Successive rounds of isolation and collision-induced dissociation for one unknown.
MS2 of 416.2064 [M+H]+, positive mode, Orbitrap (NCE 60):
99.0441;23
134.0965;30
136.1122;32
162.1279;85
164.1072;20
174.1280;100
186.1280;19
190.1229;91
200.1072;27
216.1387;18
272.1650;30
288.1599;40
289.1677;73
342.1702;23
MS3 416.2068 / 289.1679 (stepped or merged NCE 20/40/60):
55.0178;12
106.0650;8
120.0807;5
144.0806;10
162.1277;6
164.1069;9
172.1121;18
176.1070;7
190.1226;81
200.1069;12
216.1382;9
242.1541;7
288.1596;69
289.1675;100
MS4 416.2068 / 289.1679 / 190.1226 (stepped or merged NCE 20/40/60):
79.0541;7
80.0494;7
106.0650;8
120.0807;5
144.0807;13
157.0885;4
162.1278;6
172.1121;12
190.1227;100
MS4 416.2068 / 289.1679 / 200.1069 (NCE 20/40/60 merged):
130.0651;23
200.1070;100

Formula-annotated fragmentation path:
C23H30NO6+, minus C6H7O3 gives C17H23NO3+, minus C5H7O2 gives C12H16NO+
C23H30NO6+, minus C6H7O3 gives C17H23NO3+, minus C4H9O2 gives C13H14NO+
{"formula": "C23H29NO6", "np_class": "Alkaloids > Ornithine alkaloids", "smiles": "COC1=C(C)C(=O)OC12C(=O)C(C)=C1CCCCN3C(C4CC(C)C(=O)O4)CCC132", "name": "Protostemotinine", "reported_from": "Stemona japonica, Stemona sessilifolia, among others"}
